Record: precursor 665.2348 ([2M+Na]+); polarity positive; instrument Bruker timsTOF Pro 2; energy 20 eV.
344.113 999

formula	C14H16FN5O3
fragments	344.113 C14H16FN5NaO3+
